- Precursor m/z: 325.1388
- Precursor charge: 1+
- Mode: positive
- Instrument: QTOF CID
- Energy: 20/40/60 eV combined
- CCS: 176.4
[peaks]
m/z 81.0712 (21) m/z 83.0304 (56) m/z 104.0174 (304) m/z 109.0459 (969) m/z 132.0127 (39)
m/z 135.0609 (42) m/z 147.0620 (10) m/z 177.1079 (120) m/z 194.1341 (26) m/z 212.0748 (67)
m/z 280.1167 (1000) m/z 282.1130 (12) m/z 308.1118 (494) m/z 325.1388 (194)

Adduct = [M+H]+
Neutral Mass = 324.1308
Fragments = 308.1118 C16H19FNO2S+; 280.1167 C15H19FNOS+; 177.1079 C12H14F+; 109.0459 C7H6F+; 104.0174 C3H6NOS+
Formula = C16H21FN2O2S
Rdbe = 7
Smiles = NC(=O)CSCC(=O)NCC1(c2ccc(F)cc2)CCCC1
